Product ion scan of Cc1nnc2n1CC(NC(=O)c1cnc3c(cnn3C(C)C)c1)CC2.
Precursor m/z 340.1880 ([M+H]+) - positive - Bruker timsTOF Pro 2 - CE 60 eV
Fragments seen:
strong (>30%): 146.0354 118.0406
medium (5-30%): 174.0380 136.0873 97.0640 91.0294 89.0390 110.0717 78.0342 145.0517
weak (<5%): 188.0821 134.0717 95.0611 121.0638 68.0497 124.0878
CCS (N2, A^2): 190.7
